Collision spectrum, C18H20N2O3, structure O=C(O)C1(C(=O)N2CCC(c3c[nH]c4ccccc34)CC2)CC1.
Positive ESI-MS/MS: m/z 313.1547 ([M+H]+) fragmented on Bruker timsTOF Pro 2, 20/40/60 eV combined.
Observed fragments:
84.0813:10[C5H10N+] 95.0133:20[C5H3O2+] 113.0237:26[C5H5O3+] 128.0615:11[C10H8+] 129.0702:33[C10H9+] 130.0666:20[C9H8N+] 142.0501:5[C6H8NO3+] 143.0732:21[C10H9N+] 154.0657:11[C11H8N+] 156.0812:100[C11H10N+] 167.0734:5[C12H9N+] 172.0761:7 178.0867:8[C10H12NO2+] 182.0969:45[C13H12N+] 199.0872:14[C12H11N2O+] 201.1392:25[C13H17N2+] 227.1181:19[C14H15N2O+] 269.1653:13[C17H21N2O+] 295.1444:48[C18H19N2O2+] 313.1552:51[C18H21N2O3+]
CCS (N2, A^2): 178.5
